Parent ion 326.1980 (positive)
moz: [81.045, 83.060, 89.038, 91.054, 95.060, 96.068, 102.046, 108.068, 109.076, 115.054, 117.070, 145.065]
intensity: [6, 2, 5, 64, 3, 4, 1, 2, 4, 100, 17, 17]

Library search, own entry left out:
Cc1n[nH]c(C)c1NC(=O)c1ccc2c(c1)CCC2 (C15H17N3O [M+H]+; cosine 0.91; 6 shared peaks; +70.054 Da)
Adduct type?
[M+H]+
What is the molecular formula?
C18H23N5O
Fragmentation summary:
145.065 C10H9O+; 115.054 C9H7+; 91.054 C7H7+
SMILES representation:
CN(C)C1CN(C(=O)c2cccc(C3CC3)c2)CC1n1ccnn1
Name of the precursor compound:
(3R,4S)-1-(3-cyclopropylbenzoyl)-N,N-dimethyl-4-(1H-1,2,3-triazol-1-yl)pyrrolidin-3-amine
Instrument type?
Bruker timsTOF Pro 2
Collision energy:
60 eV
CCS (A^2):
182.9
